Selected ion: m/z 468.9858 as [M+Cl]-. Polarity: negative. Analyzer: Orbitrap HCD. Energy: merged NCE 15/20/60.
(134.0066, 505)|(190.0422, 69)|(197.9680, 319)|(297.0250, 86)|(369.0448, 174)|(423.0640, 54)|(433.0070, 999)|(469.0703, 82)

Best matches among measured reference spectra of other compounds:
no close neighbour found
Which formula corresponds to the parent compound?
C19H15ClN2O4S2
Q: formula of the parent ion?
C19H15Cl2N2O4S2-
What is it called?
Lanifibranor
Candidate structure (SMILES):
O=C(O)CCCc1cc2cc(Cl)ccc2n1S(=O)(=O)c1ccc2ncsc2c1
